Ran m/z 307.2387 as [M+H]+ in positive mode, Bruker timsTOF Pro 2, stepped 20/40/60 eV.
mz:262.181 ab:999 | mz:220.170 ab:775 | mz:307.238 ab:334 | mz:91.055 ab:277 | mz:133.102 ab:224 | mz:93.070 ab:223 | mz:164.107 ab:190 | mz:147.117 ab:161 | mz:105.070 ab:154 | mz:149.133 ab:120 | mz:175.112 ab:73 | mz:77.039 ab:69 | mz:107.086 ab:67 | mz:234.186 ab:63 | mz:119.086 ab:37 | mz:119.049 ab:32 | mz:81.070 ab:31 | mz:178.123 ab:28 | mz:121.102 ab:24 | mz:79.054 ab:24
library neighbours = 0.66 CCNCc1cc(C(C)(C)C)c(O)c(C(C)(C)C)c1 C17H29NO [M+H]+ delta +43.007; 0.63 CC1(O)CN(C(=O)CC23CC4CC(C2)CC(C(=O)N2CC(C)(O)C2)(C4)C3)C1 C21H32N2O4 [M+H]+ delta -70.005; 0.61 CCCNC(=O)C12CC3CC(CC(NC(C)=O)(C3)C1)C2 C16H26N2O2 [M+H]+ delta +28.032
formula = C18H30N2O2
neutral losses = C2H7N (dimethylamine or ethylamine) to 262.181
smiles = CCNC(=O)CC12CC3CC(C1)CC(CC(=O)NCC)(C3)C2
name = N-ethyl-2-{3-[(ethylcarbamoyl)methyl]adamantan-1-yl}acetamide
